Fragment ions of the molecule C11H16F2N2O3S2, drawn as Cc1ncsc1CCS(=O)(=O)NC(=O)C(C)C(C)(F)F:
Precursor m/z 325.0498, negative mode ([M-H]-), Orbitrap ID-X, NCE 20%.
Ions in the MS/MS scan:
325.0497,100.0[C11H15F2N2O3S2-] 136.0574,56.3[C5H8F2NO-] 116.0512,14.7[C5H7FNO-] 96.0450,3.2[C5H6NO-] 41.9980,3.8[CNO-]
